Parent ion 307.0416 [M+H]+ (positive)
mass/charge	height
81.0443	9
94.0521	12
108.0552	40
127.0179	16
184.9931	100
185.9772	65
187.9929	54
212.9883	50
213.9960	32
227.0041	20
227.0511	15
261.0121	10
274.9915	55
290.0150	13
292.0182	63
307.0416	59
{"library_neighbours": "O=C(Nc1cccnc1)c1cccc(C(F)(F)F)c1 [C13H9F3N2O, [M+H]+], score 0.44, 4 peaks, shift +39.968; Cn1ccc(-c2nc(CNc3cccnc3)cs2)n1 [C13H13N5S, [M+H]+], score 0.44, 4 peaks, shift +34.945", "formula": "C13H11ClN4OS", "fragments": "292.0182 C12H9ClN4OS+, 185.9772 C7H5ClNOS+, 184.9931 C7H6ClN2S+", "smiles": "COc1ccc(Cl)c2sc(NCc3ncccn3)nc12", "instrument": "Orbitrap ID-X", "collision_energy": "NCE 45%"}
